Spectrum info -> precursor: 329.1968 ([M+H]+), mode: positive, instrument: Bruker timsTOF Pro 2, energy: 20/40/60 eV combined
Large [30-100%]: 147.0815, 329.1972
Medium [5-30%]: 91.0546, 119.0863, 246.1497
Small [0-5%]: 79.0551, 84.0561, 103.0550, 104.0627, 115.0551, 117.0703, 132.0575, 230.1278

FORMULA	C18H24N4O2
SMILES	COC1CC(c2nncn2C)N(C(=O)c2ccc(C(C)C)cc2)C1
